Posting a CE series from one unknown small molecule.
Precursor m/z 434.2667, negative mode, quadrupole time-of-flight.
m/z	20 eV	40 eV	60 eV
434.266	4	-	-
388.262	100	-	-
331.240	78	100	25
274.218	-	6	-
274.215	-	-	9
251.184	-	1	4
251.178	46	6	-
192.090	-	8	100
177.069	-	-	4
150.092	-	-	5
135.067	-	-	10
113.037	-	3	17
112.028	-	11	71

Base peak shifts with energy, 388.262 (C22H34N3O3-) first, then 192.090 (C10H12N2O2-) at the top of the ramp.
adduct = [M+HCOO]-
fragments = 388.262 C22H34N3O3-, 331.240 C20H31N2O2-, 251.178 C14H23N2O2-, 192.090 C10H12N2O2-, 113.037 C4H5N2O2-, 112.028 C4H4N2O2-
formula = C22H35N3O3
smiles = O=C(CN(CC1CCC(C(C)C)CC1)C(=O)c1cc(CC)c(=O)n(C)c1)NC
